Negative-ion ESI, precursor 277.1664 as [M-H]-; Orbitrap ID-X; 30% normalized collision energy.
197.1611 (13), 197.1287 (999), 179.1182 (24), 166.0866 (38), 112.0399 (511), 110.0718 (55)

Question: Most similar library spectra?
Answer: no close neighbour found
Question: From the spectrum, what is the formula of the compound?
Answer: C14H22N4O2
Question: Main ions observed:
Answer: 197.1287 C10H17N2O2-, 166.0866 C9H12NO2-, 112.0399 C5H6NO2-, 110.0718 C5H8N3-
Question: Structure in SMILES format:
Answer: CN(Cc1ccn[nH]1)C(=O)CCC(=O)NC1CCCC1
